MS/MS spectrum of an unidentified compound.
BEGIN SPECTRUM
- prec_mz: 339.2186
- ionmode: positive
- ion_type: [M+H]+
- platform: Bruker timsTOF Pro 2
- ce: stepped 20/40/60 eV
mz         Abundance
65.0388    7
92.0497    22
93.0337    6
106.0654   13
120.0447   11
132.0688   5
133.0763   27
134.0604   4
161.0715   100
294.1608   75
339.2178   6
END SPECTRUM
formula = C20H26N4O
smiles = Cc1ncc(C(=O)NC(C)C(c2ccccc2)N(C)C)c(C2CC2)n1
